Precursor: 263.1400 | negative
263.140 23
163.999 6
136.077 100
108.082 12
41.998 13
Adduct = [M-H]-
Candidate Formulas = C12H22F2N2S (+0.4 ppm), C14H20N2O3 (-0.4 ppm), C7H20N8OS (-3.0 ppm), C8H21N6O2P (+3.5 ppm); 6 CHNOPSFCl formulas within 5 ppm
Formula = C14H20N2O3
Precursor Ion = C14H19N2O3-
Diagnostic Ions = 41.998 = cyanate
Smiles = CC(C)c1cc(C(=O)NC2(C)CCOC2)cc(=O)[nH]1
Instrument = Orbitrap ID-X
Collision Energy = 45% (normalized)
